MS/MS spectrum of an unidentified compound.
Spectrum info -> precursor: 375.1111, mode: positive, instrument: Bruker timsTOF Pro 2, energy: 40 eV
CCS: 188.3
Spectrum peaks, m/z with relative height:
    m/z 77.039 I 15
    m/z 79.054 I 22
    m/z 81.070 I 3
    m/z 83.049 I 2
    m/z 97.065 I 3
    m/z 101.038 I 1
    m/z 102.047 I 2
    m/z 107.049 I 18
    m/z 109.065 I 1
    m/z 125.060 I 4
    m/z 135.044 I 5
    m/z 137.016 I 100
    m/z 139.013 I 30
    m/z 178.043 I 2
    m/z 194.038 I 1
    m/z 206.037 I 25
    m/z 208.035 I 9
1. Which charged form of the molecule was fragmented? [M+H]+
2. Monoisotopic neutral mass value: 374.1033
3. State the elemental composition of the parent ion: C19H20ClN2O4+
4. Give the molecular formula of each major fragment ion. 206.037 C11H9ClNO+, 135.044 C8H7O2+, 107.049 C7H7O+, 79.054 C6H7+, 77.039 C6H5+
5. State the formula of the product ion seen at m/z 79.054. C6H7+
6. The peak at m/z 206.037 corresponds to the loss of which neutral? C8H11NO3
7. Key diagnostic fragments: 77.039 = phenyl
8. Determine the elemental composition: C19H19ClN2O4
9. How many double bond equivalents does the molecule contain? 11
10. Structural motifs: carboxylic acid; amide; benzene ring; aryl chloride
11. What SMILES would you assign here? Cc1nc(CNC(=O)C2CC3(C2)CC3C(=O)O)oc1-c1ccc(Cl)cc1
